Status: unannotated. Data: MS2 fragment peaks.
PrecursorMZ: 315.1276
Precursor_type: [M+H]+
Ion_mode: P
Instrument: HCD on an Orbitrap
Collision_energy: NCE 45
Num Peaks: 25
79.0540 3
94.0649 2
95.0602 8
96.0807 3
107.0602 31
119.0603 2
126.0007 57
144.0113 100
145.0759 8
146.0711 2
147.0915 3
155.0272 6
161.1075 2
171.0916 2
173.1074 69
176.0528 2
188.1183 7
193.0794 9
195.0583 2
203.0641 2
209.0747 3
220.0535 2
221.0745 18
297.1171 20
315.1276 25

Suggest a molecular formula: C16H18N4OS. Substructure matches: amide, pyridine, pyrrolidine, thiazole. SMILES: Cc1nc(C(=O)N2CCC3CN(c4ccccn4)CC32)cs1.
